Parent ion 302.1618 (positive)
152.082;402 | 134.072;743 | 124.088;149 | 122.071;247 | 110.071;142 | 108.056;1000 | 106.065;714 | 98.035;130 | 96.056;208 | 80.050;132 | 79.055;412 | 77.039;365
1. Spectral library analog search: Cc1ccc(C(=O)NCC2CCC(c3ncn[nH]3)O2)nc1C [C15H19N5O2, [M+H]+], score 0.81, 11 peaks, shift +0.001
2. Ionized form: [M+H]+
3. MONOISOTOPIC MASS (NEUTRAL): 301.1539
4. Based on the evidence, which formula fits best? C15H19N5O2
5. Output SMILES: O=C(NCC1CCC(c2ncn[nH]2)O1)c1[nH]ccc1C1CC1
6. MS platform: Bruker timsTOF Pro 2
7. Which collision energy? 60 eV
8. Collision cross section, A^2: 172.1
